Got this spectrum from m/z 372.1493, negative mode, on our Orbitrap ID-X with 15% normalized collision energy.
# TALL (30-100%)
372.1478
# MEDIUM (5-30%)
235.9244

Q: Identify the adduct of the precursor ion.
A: [M+Cl]-
Q: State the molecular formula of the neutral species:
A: C17H24FN3O3
Q: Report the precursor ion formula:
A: C17H24ClFN3O3-
